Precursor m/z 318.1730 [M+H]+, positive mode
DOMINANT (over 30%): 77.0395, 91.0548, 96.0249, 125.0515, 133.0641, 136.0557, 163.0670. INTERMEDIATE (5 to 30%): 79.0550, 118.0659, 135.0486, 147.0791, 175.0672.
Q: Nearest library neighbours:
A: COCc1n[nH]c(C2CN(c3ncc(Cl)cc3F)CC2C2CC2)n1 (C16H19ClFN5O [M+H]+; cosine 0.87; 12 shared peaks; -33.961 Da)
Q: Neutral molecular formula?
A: C16H20FN5O
Q: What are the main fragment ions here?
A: 163.0670 C9H8FN2+, 125.0515 C6H6FN2+, 96.0249 C5H3FN+
Q: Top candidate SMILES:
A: n1c(COC)n[nH]c1C1CN(c2ncccc2F)CC1C1CC1
Q: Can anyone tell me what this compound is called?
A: 2-[(3R,4R)-3-cyclopropyl-4-[3-(methoxymethyl)-1H-1,2,4-triazol-5-yl]pyrrolidin-1-yl]-3-fluoropyridine
Q: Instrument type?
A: Bruker timsTOF Pro 2
Q: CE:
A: 60 eV
Q: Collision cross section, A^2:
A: 173.3
